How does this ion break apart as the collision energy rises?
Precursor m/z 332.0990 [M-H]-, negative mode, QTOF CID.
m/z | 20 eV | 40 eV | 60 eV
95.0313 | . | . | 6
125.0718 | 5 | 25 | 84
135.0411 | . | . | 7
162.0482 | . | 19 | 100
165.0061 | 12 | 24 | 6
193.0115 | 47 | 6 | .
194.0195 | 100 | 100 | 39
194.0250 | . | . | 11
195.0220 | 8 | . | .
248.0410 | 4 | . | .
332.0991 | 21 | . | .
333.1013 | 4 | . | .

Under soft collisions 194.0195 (C8H5FN3S-) leads; under hard collisions 162.0482 (C8H5FN3-) leads.
Q: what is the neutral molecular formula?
C15H16FN5OS
Tentative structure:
n1c(CSc2nnc(-c3ccccc3F)[nH]2)noc1CC(C)C
